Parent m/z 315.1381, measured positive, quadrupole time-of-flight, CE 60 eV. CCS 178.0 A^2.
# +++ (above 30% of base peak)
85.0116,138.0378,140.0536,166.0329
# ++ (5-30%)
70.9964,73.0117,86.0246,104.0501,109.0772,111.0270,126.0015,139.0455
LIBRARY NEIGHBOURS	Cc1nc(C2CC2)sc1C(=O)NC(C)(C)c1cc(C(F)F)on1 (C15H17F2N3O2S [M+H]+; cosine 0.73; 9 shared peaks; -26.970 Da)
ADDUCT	[M+H]+
CANDIDATE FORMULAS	C13H20FN4O2P (+0.1 ppm), C14H22N2O4S (+2.5 ppm), C18H14N6 (+9.0 ppm); 47 CHNOPSFCl formulas within 10 ppm
FORMULA	C14H22N2O4S
FRAGMENTS	166.0329 C8H8NOS+, 140.0536 C7H10NS+, 139.0455 C7H9NS+, 138.0378 C7H8NS+, 126.0015 C5H4NOS+, 86.0246 C3H4NO2+
SMILES	s1c(C(C)(C)OC)nc(C)c1C(=O)N1CCC(O)(CO)C1
